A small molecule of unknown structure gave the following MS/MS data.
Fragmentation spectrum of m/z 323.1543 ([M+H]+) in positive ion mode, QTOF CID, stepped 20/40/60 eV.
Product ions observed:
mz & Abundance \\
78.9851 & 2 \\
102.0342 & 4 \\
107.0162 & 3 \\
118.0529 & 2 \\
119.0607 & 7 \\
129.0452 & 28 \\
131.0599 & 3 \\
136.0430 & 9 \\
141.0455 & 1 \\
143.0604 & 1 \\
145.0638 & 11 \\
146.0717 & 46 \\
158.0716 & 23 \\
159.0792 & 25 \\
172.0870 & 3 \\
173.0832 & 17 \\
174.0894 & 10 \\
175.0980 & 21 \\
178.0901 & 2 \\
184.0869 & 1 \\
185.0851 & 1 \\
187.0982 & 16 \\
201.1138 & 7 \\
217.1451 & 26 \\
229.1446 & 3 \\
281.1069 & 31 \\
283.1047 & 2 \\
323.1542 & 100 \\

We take [M+H]+, so the intact neutral weighs 323.1543 - 1.0073 = 322.1470 Da.
39 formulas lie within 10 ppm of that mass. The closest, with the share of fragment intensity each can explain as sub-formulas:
C13H16F2N8 +1.3 ppm, 94%
C15H22N4O2S +2.1 ppm, 95%
C15H19FN4O3 +9.0 ppm, 83%
Fragment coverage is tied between C15H22N4O2S and C13H16F2N8; the assignment is C15H22N4O2S (+2.1 ppm, RDBE 7).
Reading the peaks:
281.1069 C12H17N4O2S+, loss of propene (C3H6)
217.1451 C12H17N4+, loss of C3H6O2S
175.0980 C9H11N4+, loss of C6H12O2S
173.0832 C9H9N4+, loss of C6H14O2S
158.0716 C9H8N3+, loss of C6H15NO2S
146.0717 C8H8N3+, loss of C7H15NO2S
129.0452 C8H5N2+, loss of C7H18N2O2S
The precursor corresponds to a C15H22N4O2S species with structure CC(C)N(CCS(C)(=O)=O)Cc1nc(N)c2ccccc2n1.
